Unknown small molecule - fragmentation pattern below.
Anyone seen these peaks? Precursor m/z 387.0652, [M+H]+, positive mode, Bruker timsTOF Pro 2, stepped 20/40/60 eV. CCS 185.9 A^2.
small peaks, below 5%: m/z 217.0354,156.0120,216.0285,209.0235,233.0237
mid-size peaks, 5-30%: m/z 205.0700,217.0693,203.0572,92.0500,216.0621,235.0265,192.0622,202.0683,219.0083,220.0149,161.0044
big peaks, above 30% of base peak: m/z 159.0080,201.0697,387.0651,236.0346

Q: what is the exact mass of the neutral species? 386.0570
Best-matching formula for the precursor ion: C16H17F2N2O3S2+
Identify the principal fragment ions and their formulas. 92.0500 C6H6N+
Propose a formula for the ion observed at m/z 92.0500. C6H6N+
Precursor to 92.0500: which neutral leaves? C10H11F2NO3S2
Which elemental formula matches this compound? C16H16F2N2O3S2
Anyone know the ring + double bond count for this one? 9
Q: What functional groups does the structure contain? amide, sulfonamide, thioether, benzene ring, aryl fluoride
Enter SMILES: CN(C)S(=O)(=O)c1cccc(NC(=O)CSc2ccc(F)cc2F)c1
